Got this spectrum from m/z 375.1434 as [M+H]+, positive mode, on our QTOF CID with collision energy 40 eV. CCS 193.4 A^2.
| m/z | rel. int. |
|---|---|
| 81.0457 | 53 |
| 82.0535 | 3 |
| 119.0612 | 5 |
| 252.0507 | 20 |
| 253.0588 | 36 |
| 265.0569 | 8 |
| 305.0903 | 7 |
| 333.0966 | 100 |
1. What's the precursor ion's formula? C19H18F3N4O+
2. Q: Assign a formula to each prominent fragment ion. 333.0966 C16H12F3N4O+; 253.0588 C12H8F3N2O+; 252.0507 C12H7F3N2O+
3. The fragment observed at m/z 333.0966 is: C16H12F3N4O+
4. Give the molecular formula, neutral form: C19H17F3N4O
5. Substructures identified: benzene ring, pyrazole, pyrimidine, trifluoromethyl
6. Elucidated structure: CC(C)n1nccc1C=C1CCn2c1nc1cc(C(F)(F)F)ccc1c2=O
